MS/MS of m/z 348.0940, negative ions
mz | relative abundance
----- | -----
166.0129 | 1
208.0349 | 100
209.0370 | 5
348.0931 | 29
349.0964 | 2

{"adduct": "[M-H]-", "candidate_formulas": "C15H16FN5O2S (+1.2 ppm), C12H17F2N5O3S (-2.1 ppm), C16H25Cl2NOS (-6.1 ppm); 85 CHNOPSFCl formulas within 10 ppm", "formula": "C15H16FN5O2S", "fragments": "208.0349 C9H7FN3S-", "smiles": "CN1CC(NC(=O)Nc2nnc(Cc3cccc(F)c3)s2)CC1=O", "name": "1-{5-[(3-fluorophenyl)methyl]-1,3,4-thiadiazol-2-yl}-3-[(3S)-1-methyl-5-oxopyrrolidin-3-yl]urea", "instrument": "Bruker timsTOF Pro 2", "collision_energy": "20 eV", "ccs": "200.5"}
